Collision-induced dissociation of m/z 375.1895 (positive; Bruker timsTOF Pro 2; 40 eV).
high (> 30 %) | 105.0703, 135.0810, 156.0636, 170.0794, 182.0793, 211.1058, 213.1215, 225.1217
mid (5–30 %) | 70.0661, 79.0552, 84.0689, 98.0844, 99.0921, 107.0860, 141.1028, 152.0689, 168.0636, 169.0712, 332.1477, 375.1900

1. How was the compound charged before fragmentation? [M+H]+
2. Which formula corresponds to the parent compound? C18H25F3N2O3
3. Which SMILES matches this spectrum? Cc1cc(C)cc(OCC(=O)N2CCN(CC(C)(O)C(F)(F)F)CC2)c1
